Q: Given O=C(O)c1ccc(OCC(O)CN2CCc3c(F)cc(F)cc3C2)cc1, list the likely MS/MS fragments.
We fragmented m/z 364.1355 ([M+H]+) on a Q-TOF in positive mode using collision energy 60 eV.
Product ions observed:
major [over 30%] at m/z 133.046,141.052 [C8H7F2+],151.036 [C9H5F2+],153.052 [C9H7F2+],168.062 [C9H8F2N+],182.079 [C10H10F2N+].
moderate [5 to 30%] at m/z 127.036 [C7H5F2+],166.048 [C9H6F2N+],180.063 [C10H8F2N+],194.078 [C11H10F2N+],206.078 [C12H10F2N+],208.095 [C12H12F2N+].
CCS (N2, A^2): 186.1
